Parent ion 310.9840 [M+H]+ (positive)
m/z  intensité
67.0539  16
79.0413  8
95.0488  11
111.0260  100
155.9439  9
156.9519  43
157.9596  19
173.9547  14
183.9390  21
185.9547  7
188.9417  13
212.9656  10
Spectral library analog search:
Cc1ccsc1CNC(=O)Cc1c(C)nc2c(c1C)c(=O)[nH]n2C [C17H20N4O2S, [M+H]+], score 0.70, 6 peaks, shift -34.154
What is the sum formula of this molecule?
C12H11BrN2OS
What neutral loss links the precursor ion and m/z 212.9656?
C5H6S
RDBE:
8
Best-matching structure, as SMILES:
O=C(NCCc1cccs1)c1cncc(Br)c1
Instrument:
Orbitrap ID-X
Which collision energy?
60% (normalized)
